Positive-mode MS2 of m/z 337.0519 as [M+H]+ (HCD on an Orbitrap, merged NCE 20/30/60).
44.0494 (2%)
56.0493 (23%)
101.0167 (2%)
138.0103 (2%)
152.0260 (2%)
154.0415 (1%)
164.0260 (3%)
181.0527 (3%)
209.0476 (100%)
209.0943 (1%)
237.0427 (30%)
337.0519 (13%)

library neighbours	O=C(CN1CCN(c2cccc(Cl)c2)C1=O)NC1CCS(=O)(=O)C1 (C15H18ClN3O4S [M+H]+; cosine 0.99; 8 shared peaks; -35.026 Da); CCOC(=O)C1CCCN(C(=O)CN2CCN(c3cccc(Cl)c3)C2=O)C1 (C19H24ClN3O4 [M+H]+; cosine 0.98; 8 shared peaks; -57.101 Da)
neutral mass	336.0448
formula	C14H13ClN4O2S
rdbe	10
smiles	O=C(CN1CCN(c2cccc(Cl)c2)C1=O)Nc1nccs1
